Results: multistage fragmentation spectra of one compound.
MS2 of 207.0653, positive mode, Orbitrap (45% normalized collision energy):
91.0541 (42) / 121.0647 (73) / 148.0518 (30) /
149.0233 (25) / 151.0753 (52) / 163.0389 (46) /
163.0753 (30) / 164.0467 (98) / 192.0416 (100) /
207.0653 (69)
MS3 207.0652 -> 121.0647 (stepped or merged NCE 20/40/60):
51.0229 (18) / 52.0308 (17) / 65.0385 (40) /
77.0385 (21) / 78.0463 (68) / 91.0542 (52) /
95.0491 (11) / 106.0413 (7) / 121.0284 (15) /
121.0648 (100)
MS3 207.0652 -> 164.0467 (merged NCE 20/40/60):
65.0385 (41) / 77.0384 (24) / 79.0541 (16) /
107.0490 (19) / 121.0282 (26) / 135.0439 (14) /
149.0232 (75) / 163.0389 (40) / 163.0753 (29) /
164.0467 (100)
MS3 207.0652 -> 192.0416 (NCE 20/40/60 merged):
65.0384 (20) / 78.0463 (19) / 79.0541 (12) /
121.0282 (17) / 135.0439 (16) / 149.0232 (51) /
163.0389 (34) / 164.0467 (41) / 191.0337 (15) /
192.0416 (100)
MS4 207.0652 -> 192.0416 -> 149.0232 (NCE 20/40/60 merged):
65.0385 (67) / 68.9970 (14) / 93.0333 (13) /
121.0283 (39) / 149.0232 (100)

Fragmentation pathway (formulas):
C11H11O4+ -(C2H3O)-> C9H8O3+
C11H11O4+ -(CH3)-> C10H8O4+ -(C2H3O)-> C8H5O3+
{"adduct": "[M+H]+", "formula": "C11H10O4", "class": "Coumarins and derivatives", "np_class": "Shikimates and Phenylpropanoids > Coumarins > Simple coumarins", "smiles": "COc1cc(OC)c2ccc(=O)oc2c1", "name": "citropten"}
